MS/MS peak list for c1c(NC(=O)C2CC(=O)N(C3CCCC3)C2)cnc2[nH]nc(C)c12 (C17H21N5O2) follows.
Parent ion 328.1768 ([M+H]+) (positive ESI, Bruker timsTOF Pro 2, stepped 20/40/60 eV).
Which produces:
strong (>30%): 203.0936 [C10H11N4O+] 231.0883 [C11H11N4O2+] 328.1782 [C17H22N5O2+]
medium (5-30%): 98.0969 [C6H12N+] 149.0830 [C7H9N4+] 175.0621 [C8H7N4O+] 243.0886 [C12H11N4O2+] 260.1147 [C12H14N5O2+]
weak (<5%): 121.0769 [C7H9N2+] 147.0557 [C8H7N2O+] 148.0751 [C9H10NO+] 175.0987 [C9H11N4+] 217.1098 [C11H13N4O+]
Collision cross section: 186.8
